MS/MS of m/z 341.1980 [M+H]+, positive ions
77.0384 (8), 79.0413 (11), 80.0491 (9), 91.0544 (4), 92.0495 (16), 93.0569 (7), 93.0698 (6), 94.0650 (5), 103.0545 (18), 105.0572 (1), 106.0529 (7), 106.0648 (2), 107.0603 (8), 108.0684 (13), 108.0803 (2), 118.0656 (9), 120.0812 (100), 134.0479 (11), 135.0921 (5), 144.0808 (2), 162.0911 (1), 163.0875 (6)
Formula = C19H24N4O2
Fragments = 120.0812 C8H10N+, 103.0545 C8H7+, 92.0495 C6H6N+
Diagnostic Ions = 77.0384 = phenyl
Groups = amide; urea; benzene ring; pyridine
Smiles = CCC(NC(=O)NC(C)c1cccc(NC(C)=O)c1)c1ccncc1
Instrument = Bruker timsTOF Pro 2
Collision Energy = 60 eV
Ccs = 175.2
